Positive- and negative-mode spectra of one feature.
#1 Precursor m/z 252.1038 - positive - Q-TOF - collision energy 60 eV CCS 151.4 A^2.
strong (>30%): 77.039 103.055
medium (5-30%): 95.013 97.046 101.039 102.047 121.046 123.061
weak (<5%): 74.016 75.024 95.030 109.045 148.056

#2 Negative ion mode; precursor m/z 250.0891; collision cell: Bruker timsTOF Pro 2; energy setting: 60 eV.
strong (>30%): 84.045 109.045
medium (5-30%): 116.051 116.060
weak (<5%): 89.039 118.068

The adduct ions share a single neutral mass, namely 251.0965 from 252.1038 as [M+H]+, 251.0964 from 250.0891 as [M-H]-.
1. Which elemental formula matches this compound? C13H14FNO3
2. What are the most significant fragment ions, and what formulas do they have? from the [M-H]- precursor, 109.045 C7H6F-, 89.039 C7H5-, 84.045 C4H6NO-
3. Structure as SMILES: O=C(O)C1(C(=O)NCCc2ccccc2F)CC1
